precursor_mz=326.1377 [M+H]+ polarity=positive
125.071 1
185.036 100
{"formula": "C14H20ClN5O2", "fragments": "185.036 C9H10ClO2+", "smiles": "CCCCn1nnnc1NCc1cc(Cl)c(OC)c(OC)c1", "instrument": "Orbitrap ID-X", "collision_energy": "30% (normalized)"}
